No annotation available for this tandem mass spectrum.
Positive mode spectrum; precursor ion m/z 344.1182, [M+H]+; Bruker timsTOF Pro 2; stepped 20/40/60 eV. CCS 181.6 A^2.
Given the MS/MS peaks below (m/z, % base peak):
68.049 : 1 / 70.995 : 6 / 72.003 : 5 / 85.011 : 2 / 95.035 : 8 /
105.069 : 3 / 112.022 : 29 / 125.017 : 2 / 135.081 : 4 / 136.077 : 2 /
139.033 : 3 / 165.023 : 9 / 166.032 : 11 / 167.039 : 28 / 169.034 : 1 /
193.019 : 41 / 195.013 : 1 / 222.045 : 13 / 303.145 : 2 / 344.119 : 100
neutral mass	343.1103
formula	C16H17N5O2S
smiles	COc1ccccc1CCNC(=O)c1sc(-c2nnc[nH]2)nc1C
name	N-[2-(2-methoxyphenyl)ethyl]-4-methyl-2-(4H-1,2,4-triazol-3-yl)-1,3-thiazole-5-carboxamide
